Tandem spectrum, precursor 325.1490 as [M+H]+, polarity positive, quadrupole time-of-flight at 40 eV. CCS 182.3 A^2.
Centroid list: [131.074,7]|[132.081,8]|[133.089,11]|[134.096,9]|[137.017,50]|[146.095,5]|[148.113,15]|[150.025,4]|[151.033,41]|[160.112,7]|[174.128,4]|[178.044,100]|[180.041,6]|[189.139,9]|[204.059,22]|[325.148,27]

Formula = C18H20N4S
Groups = aniline nitrogen; benzene ring; piperazine; thiophene; pyrimidine
Name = 1-(2,3-dimethylphenyl)-4-{thieno[2,3-d]pyrimidin-4-yl}piperazine
Smiles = C1CN(c2ncnc3sccc23)CCN1c1cccc(C)c1C
